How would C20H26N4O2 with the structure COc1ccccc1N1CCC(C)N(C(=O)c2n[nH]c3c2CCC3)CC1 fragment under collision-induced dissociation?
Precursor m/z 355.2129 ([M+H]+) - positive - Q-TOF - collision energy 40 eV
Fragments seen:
high, above 30% of base peak: [178.099 / 135.057 / 134.071]
mid, 5-30%: [136.076 / 206.130 / 204.114 / 176.108 / 232.145]
Ion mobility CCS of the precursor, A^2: 183.3
